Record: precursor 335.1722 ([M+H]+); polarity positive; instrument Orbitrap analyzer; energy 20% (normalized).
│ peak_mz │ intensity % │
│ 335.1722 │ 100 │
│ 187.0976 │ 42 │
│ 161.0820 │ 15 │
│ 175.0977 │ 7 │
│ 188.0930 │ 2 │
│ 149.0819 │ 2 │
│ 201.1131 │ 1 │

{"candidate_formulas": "C13H23FN4O5 (-1.0 ppm), C16H28ClFN2S (+1.0 ppm), C17H18N8 (-1.6 ppm), C19H21F3N2 (-2.3 ppm); 17 CHNOPSFCl formulas within 5 ppm", "formula": "C17H18N8", "fragments": "187.0976 C10H11N4+; 175.0977 C9H11N4+; 161.0820 C8H9N4+", "smiles": "Cc1cc(N2CCN(c3ncnc4cc[nH]c34)CC2)n2nccc2n1"}
